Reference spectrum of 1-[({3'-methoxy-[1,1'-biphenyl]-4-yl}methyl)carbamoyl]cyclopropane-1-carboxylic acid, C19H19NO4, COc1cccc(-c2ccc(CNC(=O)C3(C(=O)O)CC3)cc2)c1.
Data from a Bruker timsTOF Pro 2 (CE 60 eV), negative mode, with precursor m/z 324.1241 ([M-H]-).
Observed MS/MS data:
167.051 10 C12H7O-
168.058 97 C12H8O-
182.075 11 C13H10O-
183.081 6 C13H11O-
194.061 48 C13H8NO-
195.082 7 C14H11O-
196.077 100 C13H10NO-
223.077 6 C15H11O2-
